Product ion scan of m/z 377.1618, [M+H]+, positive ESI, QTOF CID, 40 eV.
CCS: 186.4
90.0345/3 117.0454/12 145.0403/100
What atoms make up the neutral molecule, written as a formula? C21H20N4O3. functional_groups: amide; lactam; benzene ring; morpholine; pyrazole. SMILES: C1(CC2CN(C(=O)c3ccc4[nH]ncc4c3)c3ccccc32)COCC(=O)N1. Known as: 5-{[1-(1H-indazole-5-carbonyl)-2,3-dihydro-1H-indol-3-yl]methyl}morpholin-3-one.
